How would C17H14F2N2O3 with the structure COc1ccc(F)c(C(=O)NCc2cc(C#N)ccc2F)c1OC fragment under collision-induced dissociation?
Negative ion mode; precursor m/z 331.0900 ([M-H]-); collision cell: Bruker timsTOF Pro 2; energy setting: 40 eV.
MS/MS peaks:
peak_mz: [95.0302,120.0257,127.0296,155.0251,205.0386,233.0372,261.0286,281.0388]
ab: [1.00,0.12,0.13,0.53,0.29,0.32,0.27,0.20]
assignment: ["C6H4F-","C7H3FN-","C8H3N2-","C9H3N2O-",null,null,null,"C15H6FN2O3-"]
